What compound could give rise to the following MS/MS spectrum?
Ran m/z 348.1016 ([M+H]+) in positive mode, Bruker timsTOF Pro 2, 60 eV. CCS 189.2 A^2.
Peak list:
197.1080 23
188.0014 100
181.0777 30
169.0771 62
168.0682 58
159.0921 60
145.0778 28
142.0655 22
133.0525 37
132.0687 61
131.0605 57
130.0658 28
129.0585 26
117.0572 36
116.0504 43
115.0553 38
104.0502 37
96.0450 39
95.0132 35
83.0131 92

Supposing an [M+H]+ ion, M works out to 348.1016 - 1.0073 = 347.0943 Da.
85 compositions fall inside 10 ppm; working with C16H17N3O4S (+1.0 ppm; RDBE 10).
Annotated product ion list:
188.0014 C6H6NO4S+, loss of C10H12N2
169.0771 C11H9N2+, loss of C5H9NO4S
159.0921 C10H11N2+, loss of C6H7NO4S
132.0687 C8H8N2+, loss of C8H10NO4S
131.0605 C8H7N2+, loss of C8H11NO4S
Structural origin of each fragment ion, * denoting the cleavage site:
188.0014 *C(=O)c1coc(S(=O)(=O)NC)c1
159.0921 *Nc1ccc2ccn(CC)c2c1
132.0687 *Nc1ccc2ccn(*)c2c1
131.0605 *Nc1ccc2ccn(*)c2c1
Identified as O=C(Nc1ccc2ccn(CC)c2c1)c1coc(S(=O)(=O)NC)c1 (molecular formula C16H17N3O4S).
